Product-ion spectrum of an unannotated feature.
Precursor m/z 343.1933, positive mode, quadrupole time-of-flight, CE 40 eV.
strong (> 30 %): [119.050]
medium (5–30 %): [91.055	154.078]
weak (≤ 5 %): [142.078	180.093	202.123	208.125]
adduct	[M+H]+
formula	C19H23FN4O
smiles	C(=O)(NC1CCN(c2ncnc(CC)c2F)CC1)c1ccccc1C
name	N-[1-(6-ethyl-5-fluoropyrimidin-4-yl)piperidin-4-yl]-2-methylbenzamide
